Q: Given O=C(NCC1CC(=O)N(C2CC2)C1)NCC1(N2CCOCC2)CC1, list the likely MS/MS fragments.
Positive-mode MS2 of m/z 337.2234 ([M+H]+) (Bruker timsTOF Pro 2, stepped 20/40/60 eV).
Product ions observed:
over 30%: 112.0761, 140.1072, 183.1132, 337.2242 | 5 to 30%: 100.0761, 155.1183, 157.1339, 250.1554
CCS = 172.9
